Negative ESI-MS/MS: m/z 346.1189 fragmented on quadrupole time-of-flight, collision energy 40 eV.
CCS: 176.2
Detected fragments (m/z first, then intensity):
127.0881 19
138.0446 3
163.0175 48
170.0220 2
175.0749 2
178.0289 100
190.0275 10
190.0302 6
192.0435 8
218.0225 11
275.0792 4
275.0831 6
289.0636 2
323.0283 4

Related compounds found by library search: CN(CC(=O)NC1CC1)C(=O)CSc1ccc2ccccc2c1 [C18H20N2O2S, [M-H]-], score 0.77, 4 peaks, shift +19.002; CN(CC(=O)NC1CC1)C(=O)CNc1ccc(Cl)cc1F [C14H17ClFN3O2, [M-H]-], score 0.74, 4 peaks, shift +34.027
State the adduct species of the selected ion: [M-H]-
neutral_monoisotopic_mass: 347.1257
What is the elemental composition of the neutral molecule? C15H17F4N3O2
Fragment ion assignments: 275.0831 C12H11F4N2O-; 192.0435 C8H6F4N-; 190.0275 C8H4F4N-; 178.0289 C7H4F4N-; 163.0175 C7H3F4-; 127.0881 C6H11N2O-
Elucidated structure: CN(CC(=O)NC1CC1)C(=O)CNc1ccc(F)c(C(F)(F)F)c1
